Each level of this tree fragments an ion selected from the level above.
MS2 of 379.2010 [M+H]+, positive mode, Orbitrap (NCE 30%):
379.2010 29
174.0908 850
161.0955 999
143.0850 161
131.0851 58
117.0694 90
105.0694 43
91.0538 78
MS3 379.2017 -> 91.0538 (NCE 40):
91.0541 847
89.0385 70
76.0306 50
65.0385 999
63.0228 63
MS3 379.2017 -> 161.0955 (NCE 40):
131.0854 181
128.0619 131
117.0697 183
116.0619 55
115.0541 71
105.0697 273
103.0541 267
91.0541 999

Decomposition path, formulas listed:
C23H27N2O3+ -(C16H20N2O3)-> C7H7+
C23H27N2O3+ -(C12H14N2O2)-> C11H13O+
Neutral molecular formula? C23H26N2O3
Molecule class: Indoles
Predicted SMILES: COc1ccc2[nH]cc(CCNC(=O)C3(c4ccccc4)CCOCC3)c2c1
